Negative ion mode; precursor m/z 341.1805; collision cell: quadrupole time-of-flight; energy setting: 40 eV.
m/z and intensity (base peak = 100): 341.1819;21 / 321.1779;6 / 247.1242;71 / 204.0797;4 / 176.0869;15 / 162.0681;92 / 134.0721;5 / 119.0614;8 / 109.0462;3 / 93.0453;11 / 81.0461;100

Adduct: [M-H]-
Neutral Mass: 342.1856
Precursor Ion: C19H22FN4O-
Formula: C19H23FN4O
Groups: urea; benzene ring; pyrrolidine; imidazole; aryl fluoride
Smiles: O=C(NC1CCc2[nH]cnc2C1)N1CCC(Cc2ccc(F)cc2)C1
